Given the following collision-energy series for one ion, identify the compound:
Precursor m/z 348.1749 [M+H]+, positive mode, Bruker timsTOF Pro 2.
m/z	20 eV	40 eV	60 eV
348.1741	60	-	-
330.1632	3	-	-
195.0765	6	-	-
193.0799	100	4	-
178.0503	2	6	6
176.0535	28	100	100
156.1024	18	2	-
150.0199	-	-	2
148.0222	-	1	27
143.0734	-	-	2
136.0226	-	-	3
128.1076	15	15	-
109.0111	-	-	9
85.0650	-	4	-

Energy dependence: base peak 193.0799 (C10H13N2S+) at low CE -> 176.0535 (C10H10NS+) at high CE.
1. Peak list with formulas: 193.0799 C10H13N2S+, 176.0535 C10H10NS+, 156.1024 C8H14NO2+, 148.0222 C8H6NS+, 128.1076 C7H14NO+
2. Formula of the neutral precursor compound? C18H25N3O2S
3. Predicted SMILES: CC(NC(=O)C(C)(C)C)C(=O)NCCCc1nc2ccccc2s1
